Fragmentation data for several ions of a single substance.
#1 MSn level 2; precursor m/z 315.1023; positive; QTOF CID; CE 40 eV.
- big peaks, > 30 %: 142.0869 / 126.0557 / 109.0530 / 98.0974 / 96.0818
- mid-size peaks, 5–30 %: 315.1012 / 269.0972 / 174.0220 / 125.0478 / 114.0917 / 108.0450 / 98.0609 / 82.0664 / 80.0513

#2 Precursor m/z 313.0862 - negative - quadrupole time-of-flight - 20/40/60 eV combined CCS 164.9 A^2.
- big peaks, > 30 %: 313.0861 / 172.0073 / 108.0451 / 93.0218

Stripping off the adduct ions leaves 314.0950 from 315.1023 as [M+H]+, 314.0935 from 313.0862 as [M-H]-.
Formula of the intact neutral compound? C13H18N2O5S
MS2 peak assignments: from the [M+H]+ precursor, 142.0869 C7H12NO2+; 126.0557 C6H8NO2+; 109.0530 C6H7NO+; 98.0974 C6H12N+; 96.0818 C6H10N+
Structure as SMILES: COc1cncc(S(=O)(=O)N2CCCC(C)C2C(=O)O)c1
